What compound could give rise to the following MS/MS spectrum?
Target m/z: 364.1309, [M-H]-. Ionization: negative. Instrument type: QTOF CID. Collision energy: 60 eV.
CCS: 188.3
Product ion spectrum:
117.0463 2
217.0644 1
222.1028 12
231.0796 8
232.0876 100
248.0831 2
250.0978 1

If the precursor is [M-H]-, then M = 364.1309 + 1.0073 = 365.1382 Da.
Mass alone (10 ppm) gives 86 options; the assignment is C20H19N3O4, error +1.7 ppm, RDBE 13.
Main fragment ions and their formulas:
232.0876 C15H10N3-, loss of C5H8O4
222.1028 C14H12N3-, loss of C6H6O4
Explained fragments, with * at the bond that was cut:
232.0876 *Nc1cc(C)ccc1-c1nc2ccccc2nc1*
Verdict: Cc1ccc(-c2nc3ccccc3nc2O)c(NC(=O)CCCC(=O)O)c1 (formula C20H19N3O4).
